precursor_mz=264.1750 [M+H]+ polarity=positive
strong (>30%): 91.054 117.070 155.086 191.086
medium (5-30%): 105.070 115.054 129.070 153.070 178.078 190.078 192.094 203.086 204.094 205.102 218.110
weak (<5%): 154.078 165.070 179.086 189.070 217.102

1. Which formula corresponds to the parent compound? C19H21N
2. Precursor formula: C19H22N+
3. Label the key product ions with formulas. 191.086 C15H11+; 155.086 C12H11+; 91.054 C7H7+
4. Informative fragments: 91.054 = benzyl/tropylium
5. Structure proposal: CNCCCC1c2ccccc2C=Cc2ccccc21
6. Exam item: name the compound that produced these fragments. protriptyline
7. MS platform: Orbitrap ID-X
8. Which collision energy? NCE 60
